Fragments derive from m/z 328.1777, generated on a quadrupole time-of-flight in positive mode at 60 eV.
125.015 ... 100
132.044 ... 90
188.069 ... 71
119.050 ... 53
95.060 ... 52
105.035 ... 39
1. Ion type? [M+H]+
2. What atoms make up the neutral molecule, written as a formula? C17H21N5O2
3. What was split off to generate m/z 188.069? C6H12N4
4. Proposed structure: C(CN1Cc2ccccc2OCC1=O)Nc1ccnc(N(C)C)n1
